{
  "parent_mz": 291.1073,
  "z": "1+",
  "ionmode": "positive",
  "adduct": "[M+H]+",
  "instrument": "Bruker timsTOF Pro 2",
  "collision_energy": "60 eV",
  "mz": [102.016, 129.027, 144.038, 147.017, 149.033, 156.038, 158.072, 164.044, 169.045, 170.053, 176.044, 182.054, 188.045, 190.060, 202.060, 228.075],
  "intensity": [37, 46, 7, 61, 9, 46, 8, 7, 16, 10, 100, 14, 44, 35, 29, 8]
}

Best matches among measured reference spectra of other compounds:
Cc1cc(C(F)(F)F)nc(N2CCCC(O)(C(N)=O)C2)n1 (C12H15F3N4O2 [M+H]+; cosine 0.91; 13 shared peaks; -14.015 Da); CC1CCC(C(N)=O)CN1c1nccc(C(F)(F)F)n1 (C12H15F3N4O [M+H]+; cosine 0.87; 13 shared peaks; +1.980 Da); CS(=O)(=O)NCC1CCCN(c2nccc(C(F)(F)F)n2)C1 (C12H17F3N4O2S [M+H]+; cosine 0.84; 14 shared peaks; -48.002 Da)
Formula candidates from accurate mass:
C12H18O8 (-0.5 ppm), C8H14F4N4O3 (-0.6 ppm), C12H17F2N2O2P (+1.6 ppm), C11H13F3N4O2 (+3.3 ppm); 35 CHNOPSFCl formulas within 10 ppm
From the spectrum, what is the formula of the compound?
C11H13F3N4O2
Deduced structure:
C(F)(F)(F)c1ccnc(N2CCCC(O)(C(N)=O)C2)n1
